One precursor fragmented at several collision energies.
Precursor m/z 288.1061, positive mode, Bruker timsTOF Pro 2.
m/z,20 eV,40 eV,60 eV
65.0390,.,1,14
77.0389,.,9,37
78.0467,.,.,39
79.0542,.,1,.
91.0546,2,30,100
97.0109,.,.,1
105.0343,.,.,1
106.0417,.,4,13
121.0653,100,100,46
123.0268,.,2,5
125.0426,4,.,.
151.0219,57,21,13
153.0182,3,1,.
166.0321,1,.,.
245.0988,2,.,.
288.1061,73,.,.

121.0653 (C8H9O+) dominates at low energy and 91.0546 (C7H7+) at high energy.
ADDUCT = [M+H]+
FRAGMENTS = 151.0219 C8H7OS+; 121.0653 C8H9O+; 106.0417 C7H6O+; 91.0546 C7H7+; 78.0467 C6H6+; 77.0389 C6H5+; 65.0390 C5H5+
FORMULA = C16H17NO2S
SMILES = COc1cccc(CNC(=O)c2cc3c(s2)CCC3)c1
NAME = N-[(3-methoxyphenyl)methyl]-4H,5H,6H-cyclopenta[b]thiophene-2-carboxamide
